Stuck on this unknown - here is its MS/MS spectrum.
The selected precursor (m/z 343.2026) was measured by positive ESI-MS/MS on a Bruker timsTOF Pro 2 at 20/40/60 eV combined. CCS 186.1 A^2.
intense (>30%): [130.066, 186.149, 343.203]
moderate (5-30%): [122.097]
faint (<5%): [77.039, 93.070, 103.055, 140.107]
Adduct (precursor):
[M+H]+
Best-fit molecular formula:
C20H26N2O3
Annotated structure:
CCOC1CC(O)C12CCN(C(=O)Cc1c[nH]c3ccccc13)CC2
